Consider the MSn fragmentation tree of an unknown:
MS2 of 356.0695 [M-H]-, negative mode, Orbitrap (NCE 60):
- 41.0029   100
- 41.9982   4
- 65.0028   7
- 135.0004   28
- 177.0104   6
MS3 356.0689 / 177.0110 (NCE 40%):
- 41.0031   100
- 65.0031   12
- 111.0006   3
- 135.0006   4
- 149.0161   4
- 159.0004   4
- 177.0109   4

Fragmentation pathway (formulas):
C19H15ClNO4-, minus C9H9NO3 gives C10H6ClO-
What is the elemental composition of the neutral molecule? C19H16ClNO4
Propose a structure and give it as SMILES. COc1cc(NC(=O)c2ccc(-c3ccc(Cl)cc3)o2)cc(OC)c1
